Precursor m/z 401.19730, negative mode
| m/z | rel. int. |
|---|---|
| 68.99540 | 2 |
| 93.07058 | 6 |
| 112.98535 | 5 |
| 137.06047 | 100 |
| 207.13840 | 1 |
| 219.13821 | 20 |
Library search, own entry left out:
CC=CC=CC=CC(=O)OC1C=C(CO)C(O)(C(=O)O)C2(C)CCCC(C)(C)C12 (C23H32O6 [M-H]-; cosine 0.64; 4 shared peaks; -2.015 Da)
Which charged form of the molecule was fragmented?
[M-H]-
Neutral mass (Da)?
402.2042
Formula:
C23H30O6
Write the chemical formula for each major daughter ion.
219.13821 C14H19O2-; 137.06047 C8H9O2-; 93.07058 C7H9-
Give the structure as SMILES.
CC=CC=CC=CC(=O)OC1C=C(C=O)C(O)(C(=O)O)C2(C)CCCC(C)(C)C12
What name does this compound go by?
Ustusoic acid B
What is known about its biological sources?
Aspergillus ustus
Instrument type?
Orbitrap ID-X
CE:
NCE 30%
